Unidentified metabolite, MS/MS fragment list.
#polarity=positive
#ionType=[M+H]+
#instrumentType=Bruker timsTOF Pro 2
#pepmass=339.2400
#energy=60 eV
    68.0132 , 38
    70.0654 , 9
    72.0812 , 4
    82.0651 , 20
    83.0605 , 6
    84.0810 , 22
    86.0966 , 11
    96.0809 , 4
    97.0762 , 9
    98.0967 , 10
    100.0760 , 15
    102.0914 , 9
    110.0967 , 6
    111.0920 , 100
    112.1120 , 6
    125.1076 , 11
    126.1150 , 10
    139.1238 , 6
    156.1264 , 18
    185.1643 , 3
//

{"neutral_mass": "338.2318", "precursor_ion": "C17H31N4O3+", "fragments": "156.1264 C8H16N2O+, 125.1076 C7H13N2+, 111.0920 C6H11N2+, 100.0760 C5H10NO+, 86.0966 C5H12N+, 84.0810 C5H10N+, 82.0651 C5H8N+, 68.0132 C3H2NO+", "formula": "C17H30N4O3", "rdbe": "5", "groups": "amide, alcohol, tertiary amine, piperazine", "smiles": "C1CN(CC(C)O)C(CC)CN1CC(=O)Nc1cc(C(C)C)no1", "name": "2-[3-ethyl-4-(2-hydroxypropyl)piperazin-1-yl]-N-[3-(propan-2-yl)-1,2-oxazol-5-yl]acetamide"}
